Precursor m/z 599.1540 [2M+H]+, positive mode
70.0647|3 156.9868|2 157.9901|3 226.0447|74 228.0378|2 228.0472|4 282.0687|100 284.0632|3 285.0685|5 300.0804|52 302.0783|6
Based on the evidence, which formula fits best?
C14H15ClFNO3
MS2 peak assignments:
282.0687 C14H14ClFNO2+, 70.0647 C4H8N+
Putative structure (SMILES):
CC(C(=O)O)C1CCCN1C(=O)c1ccc(Cl)c(F)c1
Instrument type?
Bruker timsTOF Pro 2
CE:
40 eV
Collision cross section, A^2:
222.7
